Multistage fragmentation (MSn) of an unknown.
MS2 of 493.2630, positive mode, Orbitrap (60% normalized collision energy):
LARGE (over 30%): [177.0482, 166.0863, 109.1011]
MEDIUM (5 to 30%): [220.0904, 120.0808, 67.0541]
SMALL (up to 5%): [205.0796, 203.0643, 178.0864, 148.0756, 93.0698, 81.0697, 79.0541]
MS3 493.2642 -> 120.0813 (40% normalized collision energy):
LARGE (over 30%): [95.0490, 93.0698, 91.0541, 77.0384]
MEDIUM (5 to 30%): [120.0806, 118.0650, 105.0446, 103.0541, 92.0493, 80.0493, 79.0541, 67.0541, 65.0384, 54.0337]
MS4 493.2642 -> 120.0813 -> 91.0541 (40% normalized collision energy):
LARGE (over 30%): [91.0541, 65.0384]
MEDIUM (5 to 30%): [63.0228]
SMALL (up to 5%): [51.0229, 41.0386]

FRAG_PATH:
C28H37N4O2S+ -(C20H27N3O2S)-> C8H10N+ -(CH3N)-> C7H7+
ADDUCT: [M+H]+
FORMULA: C28H36N4O2S
CLASS: Diazinanes / Piperazines
NAME: Lurasidone
SMILES: c12ccccc1snc2N1CCN(CC2CCCCC2CN2C(=O)C3C4CCC(C4)C3C2=O)CC1
